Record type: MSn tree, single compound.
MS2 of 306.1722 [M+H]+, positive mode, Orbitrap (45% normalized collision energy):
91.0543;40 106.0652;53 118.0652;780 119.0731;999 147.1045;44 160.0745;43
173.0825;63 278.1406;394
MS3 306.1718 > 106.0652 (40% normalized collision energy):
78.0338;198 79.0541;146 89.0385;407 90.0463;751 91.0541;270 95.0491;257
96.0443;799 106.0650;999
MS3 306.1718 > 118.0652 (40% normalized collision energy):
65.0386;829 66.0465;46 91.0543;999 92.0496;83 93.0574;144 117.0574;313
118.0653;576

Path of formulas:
C18H20N5+ -(C11H12N4)-> C7H8N+
C18H20N5+ -(C10H12N4)-> C8H8N+
Q: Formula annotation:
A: C18H19N5
Q: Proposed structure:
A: c1ccc(-c2ncn[nH]2)cc1NCc1ccc(C2CCC2)nc1
